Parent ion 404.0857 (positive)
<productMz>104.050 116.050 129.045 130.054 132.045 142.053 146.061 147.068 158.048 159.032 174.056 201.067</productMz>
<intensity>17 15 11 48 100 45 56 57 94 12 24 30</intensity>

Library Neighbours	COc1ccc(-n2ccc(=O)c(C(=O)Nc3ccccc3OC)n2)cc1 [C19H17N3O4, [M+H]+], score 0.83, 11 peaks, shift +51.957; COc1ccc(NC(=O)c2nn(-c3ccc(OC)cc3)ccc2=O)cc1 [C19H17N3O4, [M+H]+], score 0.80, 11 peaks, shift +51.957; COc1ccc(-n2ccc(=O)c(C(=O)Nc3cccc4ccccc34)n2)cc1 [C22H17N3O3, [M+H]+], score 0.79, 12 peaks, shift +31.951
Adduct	[M+H]+
Neutral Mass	403.0773
Formula	C17H17N5O3S2
Fragments	201.067 C11H9N2O2+
Smiles	CCCSc1nnc(NC(=O)c2nn(-c3ccc(OC)cc3)ccc2=O)s1
Instrument	Bruker timsTOF Pro 2
Collision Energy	60 eV
Ccs	200.0
